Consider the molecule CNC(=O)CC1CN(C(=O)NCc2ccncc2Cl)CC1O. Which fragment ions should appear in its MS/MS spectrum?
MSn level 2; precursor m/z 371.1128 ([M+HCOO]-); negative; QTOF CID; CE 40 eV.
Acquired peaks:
mz	relative abundance (%)	Annotation
157.0987	100	C7H13N2O2-
139.0877	68	C7H11N2O-
155.0822	10	C7H11N2O2-
137.0723	7	C7H9N2O-
127.0870	5	C6H11N2O-
82.0663	4	C5H8N-
167.0020	4	C7H4ClN2O-
126.0569	2	C6H8NO2-
CCS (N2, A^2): 184.5
